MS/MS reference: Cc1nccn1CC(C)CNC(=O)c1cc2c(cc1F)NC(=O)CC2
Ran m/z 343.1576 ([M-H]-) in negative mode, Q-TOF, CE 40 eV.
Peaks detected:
strong (>30%): 164.052 343.159
medium (5-30%): 81.045 162.036 163.045 207.058 219.058
